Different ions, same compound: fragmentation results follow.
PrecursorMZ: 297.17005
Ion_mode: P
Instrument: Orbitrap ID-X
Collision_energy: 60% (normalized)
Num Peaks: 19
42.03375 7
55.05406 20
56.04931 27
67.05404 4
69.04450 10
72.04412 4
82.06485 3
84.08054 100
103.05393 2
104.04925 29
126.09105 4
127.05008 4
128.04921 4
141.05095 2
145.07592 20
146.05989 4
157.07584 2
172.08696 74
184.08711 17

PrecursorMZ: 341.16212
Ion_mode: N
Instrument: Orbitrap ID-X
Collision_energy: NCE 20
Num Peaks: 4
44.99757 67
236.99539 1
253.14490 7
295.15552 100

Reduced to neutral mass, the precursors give 296.1628 from 297.17005 as [M+H]+, 296.1639 from 341.16212 as [M+HCOO]-.
{"formula": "C17H20N4O", "fragments": "from the [M+H]+ precursor, 172.08696 C10H10N3+; 145.07592 C9H9N2+; 84.08054 C5H10N+; 56.04931 C3H6N+; 55.05406 C4H7+", "smiles": "CC(=O)N1CCC(Nc2cc(-c3ccccc3)ncn2)CC1"}
